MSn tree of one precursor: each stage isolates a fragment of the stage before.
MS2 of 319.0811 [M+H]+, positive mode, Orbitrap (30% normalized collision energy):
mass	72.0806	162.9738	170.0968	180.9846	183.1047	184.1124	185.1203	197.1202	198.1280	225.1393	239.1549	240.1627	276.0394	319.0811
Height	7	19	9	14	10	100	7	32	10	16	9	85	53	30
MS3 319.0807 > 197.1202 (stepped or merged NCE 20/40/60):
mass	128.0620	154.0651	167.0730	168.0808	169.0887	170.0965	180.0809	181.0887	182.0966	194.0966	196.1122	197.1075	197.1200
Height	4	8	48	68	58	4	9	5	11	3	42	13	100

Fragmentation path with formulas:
C16H20BrN2+ -(C2H5BrN)-> C14H15N+
FORMULA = C16H19BrN2
SMILES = CCN1CCn2c3c(c4cc(Br)ccc42)CCCC31
NAME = Antidepressant agent 1
